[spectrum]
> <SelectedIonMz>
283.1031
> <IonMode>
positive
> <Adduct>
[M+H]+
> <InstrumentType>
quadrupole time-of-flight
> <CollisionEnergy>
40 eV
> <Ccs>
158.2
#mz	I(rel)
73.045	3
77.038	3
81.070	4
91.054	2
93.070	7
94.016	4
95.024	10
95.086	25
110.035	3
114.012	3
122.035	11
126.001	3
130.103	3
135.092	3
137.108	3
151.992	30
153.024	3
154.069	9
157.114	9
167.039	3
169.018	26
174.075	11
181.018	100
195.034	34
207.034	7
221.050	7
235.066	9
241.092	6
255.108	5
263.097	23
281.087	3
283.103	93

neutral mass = 282.0951
precursor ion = C12H16FN4OS+
fragments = 263.097 C12H15N4OS+; 235.066 C10H11N4OS+; 221.050 C9H9N4OS+; 207.034 C8H7N4OS+; 181.018 C6H5N4OS+; 169.018 C5H5N4OS+; 151.992 C5H2N3OS+; 95.086 C7H11+
neutral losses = FH (hydrogen fluoride) to 263.097
formula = C12H15FN4OS
rdbe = 7
groups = aniline nitrogen, piperidine
name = 3-(2-fluoroethyl)-1-[5-(1,2-oxazol-3-yl)-1,3,4-thiadiazol-2-yl]piperidine
smiles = FCCC1CCCN(c2nnc(-c3ccon3)s2)C1
